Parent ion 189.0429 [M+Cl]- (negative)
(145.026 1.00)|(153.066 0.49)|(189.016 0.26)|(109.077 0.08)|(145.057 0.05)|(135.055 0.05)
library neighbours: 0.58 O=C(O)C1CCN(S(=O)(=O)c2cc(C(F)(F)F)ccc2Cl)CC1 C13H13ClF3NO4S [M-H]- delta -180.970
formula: C7H10N2O2
class: Azoles
smiles: CC(Cc1cnc[nH]1)C(=O)O
name: 3-(1H-imidazol-4-yl)-2-methylpropanoic acid
instrument: Orbitrap ID-X
collision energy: NCE 20/30/60 merged
